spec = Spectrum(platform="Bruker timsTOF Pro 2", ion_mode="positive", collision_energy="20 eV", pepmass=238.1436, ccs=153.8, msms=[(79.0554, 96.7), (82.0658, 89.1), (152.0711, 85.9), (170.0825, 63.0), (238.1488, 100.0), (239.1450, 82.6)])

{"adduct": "[M+H-CH3OH]+", "neutral_mass": "269.1627", "formula": "C14H23NO4", "smiles": "COC1(CC(=O)N2CCC(CC(=O)O)CC2)CCC1"}
